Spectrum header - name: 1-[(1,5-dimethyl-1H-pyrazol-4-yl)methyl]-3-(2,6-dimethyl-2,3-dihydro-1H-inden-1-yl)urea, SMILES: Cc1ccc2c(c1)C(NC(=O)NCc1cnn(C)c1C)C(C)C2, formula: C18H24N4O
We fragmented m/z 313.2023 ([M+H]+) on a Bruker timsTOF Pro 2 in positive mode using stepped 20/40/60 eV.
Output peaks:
'91.055' '3' (C7H7+), '97.077' '67' (C5H9N2+), '105.070' '17' (C8H9+), '109.076' '100' (C6H9N2+), '115.055' '4' (C9H7+), '117.070' '5' (C9H9+), '129.070' '5' (C10H9+), '130.078' '12' (C10H10+), '143.086' '3' (C11H11+), '145.102' '53' (C11H13+), '152.082' '21' (C7H10N3O+), '313.203' '49' (C18H25N4O+)
CCS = 185.1
